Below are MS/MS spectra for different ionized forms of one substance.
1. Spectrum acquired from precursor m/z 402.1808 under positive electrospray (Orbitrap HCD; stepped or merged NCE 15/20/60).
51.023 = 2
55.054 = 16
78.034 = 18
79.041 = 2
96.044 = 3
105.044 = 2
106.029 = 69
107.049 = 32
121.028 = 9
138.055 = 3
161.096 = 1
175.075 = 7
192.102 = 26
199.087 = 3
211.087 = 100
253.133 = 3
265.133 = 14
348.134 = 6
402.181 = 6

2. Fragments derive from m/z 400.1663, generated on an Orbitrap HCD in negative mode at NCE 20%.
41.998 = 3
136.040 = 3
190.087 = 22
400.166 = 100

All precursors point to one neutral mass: 401.1735 from 402.1808 as [M+H]+; 401.1736 from 400.1663 as [M-H]-.
Formula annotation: C24H23N3O3
Write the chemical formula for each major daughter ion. from the [M+H]+ precursor, 211.087 C13H11N2O+, 192.102 C11H14NO2+, 107.049 C7H7O+, 106.029 C6H4NO+, 78.034 C5H4N+
Translate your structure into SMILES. O=C(Nc1ccc(CNC(=O)c2ccccc2OCC2CC2)cc1)c1ccncc1
